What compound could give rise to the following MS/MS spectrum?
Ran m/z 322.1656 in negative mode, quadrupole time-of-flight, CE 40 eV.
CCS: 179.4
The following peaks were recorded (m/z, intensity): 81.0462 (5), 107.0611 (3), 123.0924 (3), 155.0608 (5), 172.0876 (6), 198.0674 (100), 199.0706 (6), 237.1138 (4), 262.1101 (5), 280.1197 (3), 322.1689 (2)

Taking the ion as [M-H]-, the neutral mass is 322.1656 + 1.0073 = 323.1729 Da.
How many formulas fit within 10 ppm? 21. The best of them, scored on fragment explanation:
C10H22F5N5O -4.9 ppm, 83%
C18H21N5O -5.4 ppm, 96%
C10H23ClFN9 -6.3 ppm, 85%
C15H22FN5O2 -8.9 ppm, 90%
C18H23F2NO2 +9.9 ppm, 70%
Chosen: C18H21N5O. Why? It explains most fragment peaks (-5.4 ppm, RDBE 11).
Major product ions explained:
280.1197 C15H14N5O-, loss of propene (C3H6)
262.1101 C15H12N5-, loss of C3H8O
198.0674 C11H8N3O-, loss of C7H12N2
172.0876 C10H10N3-, loss of C8H10N2O
155.0608 C10H7N2-, loss of C8H13N3O
123.0924 C7H11N2-, loss of C11H9N3O
81.0462 C4H5N2-, loss of C14H15N3O
For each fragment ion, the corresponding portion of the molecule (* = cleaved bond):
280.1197 *n1nc(C(=O)Nc2cc(-c3ncc[nH]3)ccc2C)cc1C
198.0674 *C(=O)Nc1cc(-c2ncc[nH]2)ccc1C
172.0876 *Nc1cc(-c2ncc[nH]2)ccc1C
155.0608 *c1cc(-c2ncc[nH]2)ccc1C
Record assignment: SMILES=Cc1ccc(-c2ncc[nH]2)cc1NC(=O)c1cc(C)n(C(C)C)n1; formula=C18H21N5O
